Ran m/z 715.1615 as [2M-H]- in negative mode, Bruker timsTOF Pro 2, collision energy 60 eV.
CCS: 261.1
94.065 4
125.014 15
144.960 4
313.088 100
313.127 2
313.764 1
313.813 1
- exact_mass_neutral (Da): 358.0851
- Candidate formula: C16H20Cl2N2O3
- Which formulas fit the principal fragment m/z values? 313.088 C15H19Cl2N2O-, 144.960 C6H3Cl2-, 94.065 C6H8N-
- SMILES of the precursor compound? CNC(=O)CC1CCN(C(C(=O)O)c2cc(Cl)cc(Cl)c2)CC1
